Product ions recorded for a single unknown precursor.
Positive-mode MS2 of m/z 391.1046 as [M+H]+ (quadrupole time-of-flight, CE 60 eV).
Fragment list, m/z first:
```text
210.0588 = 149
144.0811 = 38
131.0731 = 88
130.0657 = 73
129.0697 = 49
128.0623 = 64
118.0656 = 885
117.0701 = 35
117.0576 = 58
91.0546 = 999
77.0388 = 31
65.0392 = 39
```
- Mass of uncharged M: 390.0962
- Fragment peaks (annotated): 210.0588 C10H12NO2S+; 118.0656 C8H8N+; 91.0546 C7H7+
- Characteristic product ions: 91.0546 = benzyl/tropylium; 77.0388 = phenyl
- Molecular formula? C18H16F2N4O2S
- RDBE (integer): 12
- Predicted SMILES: O=S1(=O)CCCN1c1cccc(CNc2ncnc3cc(F)c(F)cc23)c1
